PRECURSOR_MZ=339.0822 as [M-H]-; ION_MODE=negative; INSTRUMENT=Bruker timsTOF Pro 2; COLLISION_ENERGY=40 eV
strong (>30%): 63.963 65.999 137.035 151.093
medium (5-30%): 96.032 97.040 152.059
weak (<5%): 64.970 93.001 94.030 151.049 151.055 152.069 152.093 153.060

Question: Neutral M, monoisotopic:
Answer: 340.0893
Question: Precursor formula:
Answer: C15H16FN2O4S-
Question: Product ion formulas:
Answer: 152.059 C7H8N2O2-, 137.035 C6H5N2O2-, 97.040 C4H5N2O-, 96.032 C4H4N2O-, 63.963 O2S-
Question: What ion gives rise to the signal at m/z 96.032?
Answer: C4H4N2O-
Question: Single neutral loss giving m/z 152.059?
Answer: C8H8FO2S
Question: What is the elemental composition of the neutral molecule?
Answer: C15H17FN2O4S
Question: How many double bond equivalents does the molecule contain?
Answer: 8
Question: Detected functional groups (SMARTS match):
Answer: amide; benzene ring; aryl fluoride
Question: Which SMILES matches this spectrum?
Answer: Cc1cc(NC(=O)C(C)S(=O)(=O)C(C)c2ccc(F)cc2)on1
